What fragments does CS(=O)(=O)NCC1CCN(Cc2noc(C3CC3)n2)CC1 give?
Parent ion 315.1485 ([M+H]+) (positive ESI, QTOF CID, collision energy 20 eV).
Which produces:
tall (> 30 %): 205.099 [C8H17N2O2S+] / 206.101 | medium (5–30 %): 155.047 / 221.999 | short (≤ 5 %): 145.019
CCS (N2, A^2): 191.9
